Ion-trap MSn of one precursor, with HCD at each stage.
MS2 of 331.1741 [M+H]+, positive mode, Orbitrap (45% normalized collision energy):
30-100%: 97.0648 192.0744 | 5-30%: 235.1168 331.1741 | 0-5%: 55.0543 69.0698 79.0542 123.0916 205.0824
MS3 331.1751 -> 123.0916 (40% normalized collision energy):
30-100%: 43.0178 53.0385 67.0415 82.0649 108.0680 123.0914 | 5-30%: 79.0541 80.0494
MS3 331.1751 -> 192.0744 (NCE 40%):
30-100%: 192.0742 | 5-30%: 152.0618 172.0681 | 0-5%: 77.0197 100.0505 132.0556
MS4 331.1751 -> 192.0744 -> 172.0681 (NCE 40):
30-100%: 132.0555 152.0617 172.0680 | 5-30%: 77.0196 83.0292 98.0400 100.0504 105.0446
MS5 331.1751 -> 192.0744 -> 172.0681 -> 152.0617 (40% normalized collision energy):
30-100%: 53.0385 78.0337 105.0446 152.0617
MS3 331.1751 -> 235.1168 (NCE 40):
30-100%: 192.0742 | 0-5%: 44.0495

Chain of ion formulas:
C15H22F3N4O+ -(C8H13NO)-> C7H9F3N3+ -(FH)-> C7H8F2N3+ -(FH)-> C7H7FN3+
C15H22F3N4O+ -(C6H8O)-> C9H14F3N4+
formula: C15H21F3N4O
smiles: CN(Cc1nnc2n1CC(C(F)(F)F)CC2)C(=O)C1CC1(C)C
